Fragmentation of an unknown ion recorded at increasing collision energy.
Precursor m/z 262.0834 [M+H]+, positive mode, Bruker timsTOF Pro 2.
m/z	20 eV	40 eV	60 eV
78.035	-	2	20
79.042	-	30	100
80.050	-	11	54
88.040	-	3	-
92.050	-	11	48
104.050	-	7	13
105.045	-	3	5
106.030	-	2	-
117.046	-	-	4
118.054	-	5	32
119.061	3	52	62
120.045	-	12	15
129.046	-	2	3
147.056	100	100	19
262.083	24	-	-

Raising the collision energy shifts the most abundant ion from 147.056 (C8H7N2O+) to 79.042 (C5H5N+).
Formula	C12H11N3O4
Smiles	CN(CC(=O)O)C(=O)c1cc(-c2ccncc2)on1
